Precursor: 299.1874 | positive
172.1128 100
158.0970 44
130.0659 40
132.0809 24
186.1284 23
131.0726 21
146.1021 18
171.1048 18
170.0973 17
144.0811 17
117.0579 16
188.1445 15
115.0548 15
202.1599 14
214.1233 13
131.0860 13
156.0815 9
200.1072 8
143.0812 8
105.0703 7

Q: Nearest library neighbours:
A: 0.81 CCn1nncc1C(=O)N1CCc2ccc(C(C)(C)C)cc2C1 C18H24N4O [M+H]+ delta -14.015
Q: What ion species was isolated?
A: [M+H]+
Q: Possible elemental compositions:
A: C17H22N4O (+2.6 ppm), C11H24F2N4O3 (-5.1 ppm), C14H28F2O2S (+7.8 ppm); 17 CHNOPSFCl formulas within 10 ppm
Q: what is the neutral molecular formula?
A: C17H22N4O
Q: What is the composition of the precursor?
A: C17H23N4O+
Q: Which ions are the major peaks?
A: 186.1284 C13H16N+, 172.1128 C12H14N+, 158.0970 C11H12N+, 132.0809 C9H10N+, 130.0659 C9H8N+
Q: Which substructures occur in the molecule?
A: amide, benzene ring
Q: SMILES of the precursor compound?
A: CC(C)(C)c1ccc2c(c1)CN(C(=O)Cn1ccnn1)CC2
Q: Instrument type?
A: Bruker timsTOF Pro 2
Q: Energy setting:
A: 60 eV
Q: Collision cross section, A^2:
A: 186.3
